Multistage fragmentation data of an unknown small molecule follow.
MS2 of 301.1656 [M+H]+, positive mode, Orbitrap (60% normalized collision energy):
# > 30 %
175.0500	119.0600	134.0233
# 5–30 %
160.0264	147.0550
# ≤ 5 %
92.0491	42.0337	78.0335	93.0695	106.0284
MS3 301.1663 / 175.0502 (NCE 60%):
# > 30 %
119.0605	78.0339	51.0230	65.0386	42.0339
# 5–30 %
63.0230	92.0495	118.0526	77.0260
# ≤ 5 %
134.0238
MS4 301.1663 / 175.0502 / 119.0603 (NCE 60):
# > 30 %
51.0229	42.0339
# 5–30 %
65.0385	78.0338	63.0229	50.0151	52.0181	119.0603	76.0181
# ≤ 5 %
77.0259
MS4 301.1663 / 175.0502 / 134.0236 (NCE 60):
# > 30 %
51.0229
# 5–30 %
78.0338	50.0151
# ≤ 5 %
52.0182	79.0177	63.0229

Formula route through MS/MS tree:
C16H21N4O2+, minus C7H14N2 gives C9H7N2O2+, minus C2O2 gives C7H7N2+
C16H21N4O2+, minus C7H14N2 gives C9H7N2O2+, minus C2H3N gives C7H4NO2+
Formula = C16H20N4O2
Smiles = Cn1cc(-c2ccoc2C(=O)N2CC3CCCC3(N)C2)cn1
